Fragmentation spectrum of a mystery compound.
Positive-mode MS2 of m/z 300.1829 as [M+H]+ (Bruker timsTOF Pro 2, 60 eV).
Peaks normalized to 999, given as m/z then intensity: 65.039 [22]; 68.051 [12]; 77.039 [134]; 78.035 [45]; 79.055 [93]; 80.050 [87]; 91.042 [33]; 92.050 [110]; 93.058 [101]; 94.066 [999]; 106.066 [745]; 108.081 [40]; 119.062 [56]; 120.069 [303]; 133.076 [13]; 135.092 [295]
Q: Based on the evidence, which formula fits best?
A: C16H21N5O
Q: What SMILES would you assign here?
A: CN(C)c1cccc(CNC(=O)NCCc2cccnc2)n1
